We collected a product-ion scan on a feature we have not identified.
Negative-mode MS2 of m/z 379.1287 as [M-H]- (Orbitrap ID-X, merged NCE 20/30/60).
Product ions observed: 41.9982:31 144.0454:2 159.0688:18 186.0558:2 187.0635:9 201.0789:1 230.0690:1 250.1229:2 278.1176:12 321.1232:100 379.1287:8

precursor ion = C21H19N2O5-
fragments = 321.1232 C19H17N2O3-, 278.1176 C18H16NO2-, 41.9982 CNO-
diagnostic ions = 41.9982 = cyanate
formula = C21H20N2O5
rdbe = 13
smiles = CCc1c(C(=O)C(N)=O)c2c(OCC(=O)O)cccc2n1Cc1ccccc1
name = Varespladib
